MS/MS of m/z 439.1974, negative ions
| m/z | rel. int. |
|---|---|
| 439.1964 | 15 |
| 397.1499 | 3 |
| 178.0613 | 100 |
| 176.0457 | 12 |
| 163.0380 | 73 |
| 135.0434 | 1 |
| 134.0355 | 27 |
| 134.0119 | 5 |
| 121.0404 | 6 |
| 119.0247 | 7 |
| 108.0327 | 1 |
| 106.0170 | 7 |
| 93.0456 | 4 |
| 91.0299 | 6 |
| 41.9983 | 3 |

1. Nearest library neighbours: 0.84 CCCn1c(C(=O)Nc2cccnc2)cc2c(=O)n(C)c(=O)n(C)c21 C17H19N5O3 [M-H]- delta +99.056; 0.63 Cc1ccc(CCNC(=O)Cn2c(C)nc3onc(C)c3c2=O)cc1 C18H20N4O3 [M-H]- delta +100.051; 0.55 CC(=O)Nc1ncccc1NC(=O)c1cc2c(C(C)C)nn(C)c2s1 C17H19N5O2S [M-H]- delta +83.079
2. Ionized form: [M-H]-
3. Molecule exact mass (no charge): 440.2060
4. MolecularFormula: C23H28N4O5
5. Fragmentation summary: 397.1499 C20H21N4O5-, 178.0613 C8H8N3O2-, 176.0457 C8H6N3O2-, 41.9983 CNO-
6. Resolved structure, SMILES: CCCCOC(=O)c1ccc(NC(=O)c2cc3c(=O)n(C)c(=O)n(C)c3n2CCC)cc1
7. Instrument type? Orbitrap ID-X, MSn scans merged into one pseudo-MS2
8. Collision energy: merged NCE 20/40/45/60
